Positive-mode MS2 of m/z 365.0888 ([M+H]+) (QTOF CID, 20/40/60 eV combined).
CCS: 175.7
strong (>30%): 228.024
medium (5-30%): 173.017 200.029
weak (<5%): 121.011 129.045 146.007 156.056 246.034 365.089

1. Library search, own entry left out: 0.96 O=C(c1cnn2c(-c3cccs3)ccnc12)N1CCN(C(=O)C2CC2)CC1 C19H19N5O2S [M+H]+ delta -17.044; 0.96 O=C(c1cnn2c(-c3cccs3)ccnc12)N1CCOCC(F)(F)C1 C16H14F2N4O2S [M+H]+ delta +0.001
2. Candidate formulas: C16H17N2O6P (-2.5 ppm), C16H14F2N4O2S (+2.7 ppm), C18H20O4S2 (+3.4 ppm), C20H19Cl2FO (+5.0 ppm), C13H10F2N8O3 (-7.9 ppm); 142 CHNOPSFCl formulas within 10 ppm
3. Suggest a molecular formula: C16H14F2N4O2S
4. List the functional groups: amide; morpholine; thiophene; pyrazole; pyrimidine
5. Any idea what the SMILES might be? O=C(c1cnn2c(-c3cccs3)ccnc12)N1CCOC(C(F)F)C1
